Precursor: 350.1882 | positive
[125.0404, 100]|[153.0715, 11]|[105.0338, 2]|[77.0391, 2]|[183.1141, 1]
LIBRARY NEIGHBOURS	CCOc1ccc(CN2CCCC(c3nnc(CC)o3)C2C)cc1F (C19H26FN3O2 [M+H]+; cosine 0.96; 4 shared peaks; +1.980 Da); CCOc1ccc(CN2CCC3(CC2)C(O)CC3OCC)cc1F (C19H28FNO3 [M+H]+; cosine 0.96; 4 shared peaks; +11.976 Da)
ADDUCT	[M+H]+
NEUTRAL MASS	349.1802
CANDIDATE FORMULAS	C10H26ClF2N7O2 (+1.3 ppm), C18H24FN3O3 (+2.2 ppm), C18H27N3O2S (-4.2 ppm); 39 CHNOPSFCl formulas within 10 ppm
FORMULA	C18H24FN3O3
FRAGMENTS	153.0715 C9H10FO+, 125.0404 C7H6FO+
SMILES	CCOc1ccc(CN2CC(N3CC(C(=O)NC)CC3=O)C2)cc1F
NAME	1-{1-[(4-ethoxy-3-fluorophenyl)methyl]azetidin-3-yl}-N-methyl-5-oxopyrrolidine-3-carboxamide
INSTRUMENT	Bruker timsTOF Pro 2
COLLISION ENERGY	40 eV
CCS	188.1
